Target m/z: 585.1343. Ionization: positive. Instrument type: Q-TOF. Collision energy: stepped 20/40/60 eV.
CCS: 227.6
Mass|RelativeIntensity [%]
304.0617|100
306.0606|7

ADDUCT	[2M+Na]+
FORMULA	C13H15NO4S
FRAGMENTS	304.0617 C13H15NNaO4S+
RDBE	7
